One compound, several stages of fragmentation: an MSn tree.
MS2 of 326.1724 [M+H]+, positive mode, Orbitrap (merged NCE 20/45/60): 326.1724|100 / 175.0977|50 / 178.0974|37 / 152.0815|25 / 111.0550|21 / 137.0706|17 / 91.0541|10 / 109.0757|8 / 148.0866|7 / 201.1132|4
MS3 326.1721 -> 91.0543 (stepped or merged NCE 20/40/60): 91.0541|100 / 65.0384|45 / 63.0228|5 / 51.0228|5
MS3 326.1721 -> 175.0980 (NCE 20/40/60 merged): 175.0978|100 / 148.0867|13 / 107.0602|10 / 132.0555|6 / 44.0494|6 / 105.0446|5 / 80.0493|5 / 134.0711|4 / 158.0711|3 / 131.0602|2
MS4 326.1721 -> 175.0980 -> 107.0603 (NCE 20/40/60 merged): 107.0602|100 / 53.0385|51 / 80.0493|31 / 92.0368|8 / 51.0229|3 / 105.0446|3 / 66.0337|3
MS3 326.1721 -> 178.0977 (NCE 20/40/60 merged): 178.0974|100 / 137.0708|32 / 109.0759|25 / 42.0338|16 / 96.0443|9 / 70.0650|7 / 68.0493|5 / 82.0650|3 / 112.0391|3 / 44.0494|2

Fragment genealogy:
C16H20N7O+ -(C7H9N3O)-> C9H11N4+
C16H20N7O+ -(C7H8N4)-> C9H12N3O+
Q: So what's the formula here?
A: C16H19N7O
Q: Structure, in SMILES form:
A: COc1cc(N2CCN(c3ncnc4cc(C)[nH]c34)CC2)ncn1
